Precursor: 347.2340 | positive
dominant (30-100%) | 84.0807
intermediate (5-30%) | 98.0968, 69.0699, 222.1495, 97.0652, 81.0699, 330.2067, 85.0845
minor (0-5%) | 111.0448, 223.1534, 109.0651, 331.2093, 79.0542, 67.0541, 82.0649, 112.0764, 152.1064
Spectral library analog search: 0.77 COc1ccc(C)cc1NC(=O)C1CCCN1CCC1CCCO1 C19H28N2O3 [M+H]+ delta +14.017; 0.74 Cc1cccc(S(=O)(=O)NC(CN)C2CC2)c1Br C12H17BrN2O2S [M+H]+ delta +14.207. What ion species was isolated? [M+H]+. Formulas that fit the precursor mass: C13H30N8OS (+1.1 ppm), C19H35ClO3 (-2.2 ppm), C20H30N2O3 (+3.1 ppm); 19 CHNOPSFCl formulas within 10 ppm. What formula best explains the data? C20H30N2O3. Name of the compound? 1-{1-[4-(2-ethoxyphenoxy)piperidine-1-carbonyl]cyclopentyl}methanamine. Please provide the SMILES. CCOc1ccccc1OC1CCN(C(=O)C2(CN)CCCC2)CC1. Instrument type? Bruker timsTOF Pro 2. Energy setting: 40 eV. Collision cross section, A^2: 182.4.
